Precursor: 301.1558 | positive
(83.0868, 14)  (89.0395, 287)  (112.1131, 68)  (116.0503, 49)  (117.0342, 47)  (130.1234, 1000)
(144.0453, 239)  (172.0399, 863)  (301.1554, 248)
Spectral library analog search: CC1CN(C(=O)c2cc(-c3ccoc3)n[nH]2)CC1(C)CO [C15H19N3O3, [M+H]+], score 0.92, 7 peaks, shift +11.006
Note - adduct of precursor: [M+H]+
What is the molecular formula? C17H20N2O3
Determine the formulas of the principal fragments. 172.0399 C10H6NO2+; 144.0453 C9H6NO+; 130.1234 C7H16NO+; 116.0503 C8H6N+; 112.1131 C7H14N+
Unsaturation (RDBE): 9
Connectivity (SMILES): c1(C(=O)N2CCC(C)C(CO)C2)c[nH]c(=O)c2ccccc12
Substance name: 4-[3-(hydroxymethyl)-4-methylpiperidine-1-carbonyl]-1,2-dihydroisoquinolin-1-one
Which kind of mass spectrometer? Bruker timsTOF Pro 2
Energy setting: 20/40/60 eV combined
Collision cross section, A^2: 171.0
